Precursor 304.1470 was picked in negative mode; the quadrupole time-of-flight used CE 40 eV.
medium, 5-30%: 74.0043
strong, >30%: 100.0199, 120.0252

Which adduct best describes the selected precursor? [M-H]-
Neutral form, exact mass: 305.1540
Write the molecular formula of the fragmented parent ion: C16H19FN3O2-
Give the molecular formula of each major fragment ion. 120.0252 C7H3FN-
Deduce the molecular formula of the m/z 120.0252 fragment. C7H3FN-
Loss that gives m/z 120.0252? C9H16N2O2
Empirical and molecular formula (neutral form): C16H20FN3O2
Sum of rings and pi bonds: 8
Detected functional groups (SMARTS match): amide, tertiary amine, nitrile, benzene ring, morpholine, aryl fluoride
Annotated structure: CC(C)(CN1CCOCC1)NC(=O)c1ccc(F)c(C#N)c1
